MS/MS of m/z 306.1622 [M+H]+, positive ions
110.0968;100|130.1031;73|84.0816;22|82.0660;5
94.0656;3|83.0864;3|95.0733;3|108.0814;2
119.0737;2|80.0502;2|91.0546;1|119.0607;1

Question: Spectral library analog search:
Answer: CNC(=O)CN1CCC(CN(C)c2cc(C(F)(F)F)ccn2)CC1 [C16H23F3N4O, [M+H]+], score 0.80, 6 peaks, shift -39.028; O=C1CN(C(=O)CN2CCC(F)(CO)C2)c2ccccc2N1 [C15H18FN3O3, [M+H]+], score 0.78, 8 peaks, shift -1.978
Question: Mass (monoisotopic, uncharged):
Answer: 305.1540
Question: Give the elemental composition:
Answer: C16H20FN3O2
Question: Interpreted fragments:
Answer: 130.1031 C7H13FN+; 110.0968 C7H12N+; 84.0816 C5H10N+; 82.0660 C5H8N+
Question: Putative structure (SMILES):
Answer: CC(C(=O)N1CC(=O)Nc2ccccc21)N1CCC(C)(F)C1
Question: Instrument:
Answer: Bruker timsTOF Pro 2
Question: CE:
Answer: 60 eV
Question: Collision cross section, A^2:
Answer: 171.0
